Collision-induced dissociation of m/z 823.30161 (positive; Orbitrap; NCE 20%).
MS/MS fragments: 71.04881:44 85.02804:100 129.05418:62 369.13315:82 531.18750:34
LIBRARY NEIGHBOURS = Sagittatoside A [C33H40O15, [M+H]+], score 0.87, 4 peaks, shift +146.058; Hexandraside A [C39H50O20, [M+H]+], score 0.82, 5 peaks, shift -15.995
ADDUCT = [M+H]+
FORMULA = C39H50O19
PRECURSOR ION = C39H51O19+
RDBE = 15
NP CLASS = Shikimates and Phenylpropanoids; Flavonoids
SMILES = COc1ccc(-c2oc3c(CC=C(C)C)c(OC4OC(CO)C(O)C(O)C4O)cc(O)c3c(=O)c2OC2OC(C)C(O)C(O)C2OC2OC(C)C(O)C(O)C2O)cc1
NAME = Epimedin C
